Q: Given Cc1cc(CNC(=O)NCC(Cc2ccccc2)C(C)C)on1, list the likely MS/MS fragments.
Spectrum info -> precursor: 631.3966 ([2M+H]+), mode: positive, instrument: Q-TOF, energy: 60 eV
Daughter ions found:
[72.045,0.20] C3H6NO+|[91.055,1.00] C7H7+|[96.045,0.70] C5H6NO+|[105.071,0.77] C8H9+|[113.071,0.68] C5H9N2O+|[156.078,0.19] C6H10N3O2+|[178.159,0.82] C12H20N+|[316.203,0.42] C18H26N3O2+
Collision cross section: 245.2
